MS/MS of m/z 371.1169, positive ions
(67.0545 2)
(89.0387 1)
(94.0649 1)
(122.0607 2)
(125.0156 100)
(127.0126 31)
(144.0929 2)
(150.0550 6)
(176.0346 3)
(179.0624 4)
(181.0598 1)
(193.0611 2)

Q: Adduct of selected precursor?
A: [M+H]+
Q: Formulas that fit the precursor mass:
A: C17H22O7S (+2.7 ppm), C20H19ClN2O3 (+3.3 ppm), C9H21ClF2N4O7 (+7.9 ppm), C21H14N4O3 (+8.2 ppm), C11H18F3N6O3P (-9.1 ppm); 126 CHNOPSFCl formulas within 10 ppm
Q: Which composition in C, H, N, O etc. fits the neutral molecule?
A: C20H19ClN2O3
Q: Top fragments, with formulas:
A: 179.0624 C11H12Cl+; 150.0550 C8H8NO2+; 125.0156 C7H6Cl+
Q: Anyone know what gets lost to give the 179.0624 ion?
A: C9H8N2O3
Q: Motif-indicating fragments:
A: 125.0156 = chlorobenzyl
Q: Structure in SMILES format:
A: O=C1COc2ccc(C(=O)NC(c3ccc(Cl)cc3)C3CCC3)cc2N1
Q: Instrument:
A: Bruker timsTOF Pro 2
Q: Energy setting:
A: 40 eV
Q: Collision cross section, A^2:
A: 193.7
